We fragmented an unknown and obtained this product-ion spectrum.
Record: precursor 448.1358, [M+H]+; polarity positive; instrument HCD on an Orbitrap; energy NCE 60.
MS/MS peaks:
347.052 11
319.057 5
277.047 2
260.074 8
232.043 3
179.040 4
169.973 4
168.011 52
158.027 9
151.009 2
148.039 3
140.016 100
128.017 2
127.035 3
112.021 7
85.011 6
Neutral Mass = 447.1286
Precursor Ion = C21H26N3O4S2+
Fragments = 347.052 C16H15N2O3S2+, 319.057 C15H15N2O2S2+, 158.027 C6H8NO2S+, 140.016 C6H6NOS+, 112.021 C5H6NS+
Formula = C21H25N3O4S2
Rdbe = 11
Groups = amide; thioether; benzene ring; pyrimidine
Smiles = C1CSc2c1nc(SCC(=O)NCC1CCCO1)n(-c1ccc(OCC)cc1)c2=O
